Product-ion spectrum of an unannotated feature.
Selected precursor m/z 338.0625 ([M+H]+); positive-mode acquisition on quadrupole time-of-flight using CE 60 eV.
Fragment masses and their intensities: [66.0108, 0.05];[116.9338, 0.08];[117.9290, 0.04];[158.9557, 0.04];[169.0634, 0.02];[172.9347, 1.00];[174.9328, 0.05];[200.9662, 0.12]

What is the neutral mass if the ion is [M+H]+? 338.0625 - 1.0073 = 337.0552 Da.
The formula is C13H16BrN5O (+4.2 ppm, RDBE 8).
Explaining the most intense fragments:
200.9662 C6H6BrN2O+, loss of C7H11N3
172.9347 C4H2BrN2O+, loss of C9H15N3
158.9557 C4H4BrN2+, loss of C9H13N3O
Possible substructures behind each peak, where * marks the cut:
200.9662 *C(=O)c1nn(CC)cc1Br
172.9347 *C(=O)c1nn(*)cc1Br
158.9557 *Cn1cc(Br)c(*)n1
Compound: c1(C(=O)Nc2cccnc2N(C)C)nn(CC)cc1Br; Formula: C13H16BrN5O
